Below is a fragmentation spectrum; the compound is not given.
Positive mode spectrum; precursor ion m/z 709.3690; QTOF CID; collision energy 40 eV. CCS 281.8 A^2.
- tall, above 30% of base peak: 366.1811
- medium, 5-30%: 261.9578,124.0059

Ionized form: [2M+Na]+. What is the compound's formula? C19H25N3O3. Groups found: amide, tertiary amine, benzene ring, piperazine. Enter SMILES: CCOc1cccc(C(=O)N2CCN(Cc3c(C)noc3C)CC2)c1. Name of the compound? 1-[(3,5-dimethyl-1,2-oxazol-4-yl)methyl]-4-(3-ethoxybenzoyl)piperazine.
